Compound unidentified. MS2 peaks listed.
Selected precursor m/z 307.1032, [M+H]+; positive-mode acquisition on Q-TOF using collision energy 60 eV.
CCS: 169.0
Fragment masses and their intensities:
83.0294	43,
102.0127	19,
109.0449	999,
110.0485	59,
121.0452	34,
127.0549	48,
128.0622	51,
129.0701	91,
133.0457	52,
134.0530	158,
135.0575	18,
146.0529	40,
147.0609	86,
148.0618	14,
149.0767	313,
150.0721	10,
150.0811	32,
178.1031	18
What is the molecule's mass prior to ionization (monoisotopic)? 306.0951
What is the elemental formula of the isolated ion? C14H16FN4OS+
Identify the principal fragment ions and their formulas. 149.0767 C10H10F+; 147.0609 C10H8F+; 134.0530 C9H7F+; 129.0701 C10H9+; 109.0449 C7H6F+
m/z 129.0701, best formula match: C10H9+
Fragment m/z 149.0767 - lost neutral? C4H6N4OS
Indicative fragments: 109.0449 = fluorobenzyl
What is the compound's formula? C14H15FN4OS
From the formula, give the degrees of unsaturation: 9
Substructure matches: amide, tertiary amine, benzene ring, pyrrolidine, aryl fluoride
Translate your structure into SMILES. O=C(CN1CCCC1c1cccc(F)c1)Nc1nncs1
